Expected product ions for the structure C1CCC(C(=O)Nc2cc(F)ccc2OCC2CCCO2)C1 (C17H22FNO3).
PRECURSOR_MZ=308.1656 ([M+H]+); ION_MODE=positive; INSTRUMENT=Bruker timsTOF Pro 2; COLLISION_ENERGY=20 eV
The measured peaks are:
212.1084	100
69.0698	31
97.0650	30
308.1661	7
85.0648	7
224.1084	4
194.0978	3
Collision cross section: 170.6
